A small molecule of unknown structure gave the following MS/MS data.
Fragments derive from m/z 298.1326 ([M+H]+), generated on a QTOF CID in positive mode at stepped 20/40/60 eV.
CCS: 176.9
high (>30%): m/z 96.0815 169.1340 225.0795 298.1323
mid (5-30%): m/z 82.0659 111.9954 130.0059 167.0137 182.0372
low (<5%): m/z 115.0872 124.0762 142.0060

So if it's [M+H]+, the molecule itself is 298.1326 - 1.0073 = 297.1253 Da.
formula_candidates=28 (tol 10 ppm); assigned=C14H20ClN3O2; error=+3.1 ppm; rdbe=6
Interpretation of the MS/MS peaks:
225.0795 C11H14ClN2O+, loss of C3H7NO
182.0372 C9H9ClNO+, loss of C5H12N2O
169.1340 C9H17N2O+, loss of C5H4ClNO
142.0060 C6H5ClNO+, loss of C8H16N2O
130.0059 C5H5ClNO+, loss of C9H16N2O
115.0872 C5H11N2O+, loss of C9H10ClNO
111.9954 C5H3ClN+, loss of C9H18N2O2
96.0815 C6H10N+, loss of C8H11ClN2O2
82.0659 C5H8N+, loss of C9H13ClN2O2
Possible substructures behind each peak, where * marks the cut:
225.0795 *CN1CCC(Oc2cncc(Cl)c2)CC1
169.1340 *C1CCN(CC(=O)N(C)C)CC1
142.0060 *C(*)Oc1cncc(Cl)c1
130.0059 *Oc1cncc(Cl)c1
Verdict: n1cc(Cl)cc(OC2CCN(CC(=O)N(C)C)CC2)c1 (formula C14H20ClN3O2).
